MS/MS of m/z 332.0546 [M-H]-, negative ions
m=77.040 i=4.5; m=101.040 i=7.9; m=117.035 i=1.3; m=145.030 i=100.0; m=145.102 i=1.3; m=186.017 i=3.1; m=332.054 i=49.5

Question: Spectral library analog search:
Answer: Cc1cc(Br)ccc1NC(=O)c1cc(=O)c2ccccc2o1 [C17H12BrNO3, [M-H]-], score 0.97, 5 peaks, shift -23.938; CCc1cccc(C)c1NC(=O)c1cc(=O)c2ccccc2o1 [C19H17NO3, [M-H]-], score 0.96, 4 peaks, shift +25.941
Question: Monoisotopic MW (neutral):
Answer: 333.0613
Question: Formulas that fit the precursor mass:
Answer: C14H11F4NO4 (-1.6 ppm), C17H10F3NO3 (+1.8 ppm), C14H11N3O7 (+6.5 ppm); 87 CHNOPSFCl formulas within 10 ppm
Question: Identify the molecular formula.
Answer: C17H10F3NO3
Question: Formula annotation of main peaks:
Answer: 186.017 C8H3F3NO-, 145.030 C9H5O2-, 101.040 C8H5-
Question: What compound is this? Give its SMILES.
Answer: O=C(Nc1cccc(C(F)(F)F)c1)c1cc(=O)c2ccccc2o1
Question: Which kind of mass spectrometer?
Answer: Bruker timsTOF Pro 2
Question: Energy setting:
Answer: stepped 20/40/60 eV
Question: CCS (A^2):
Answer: 173.3
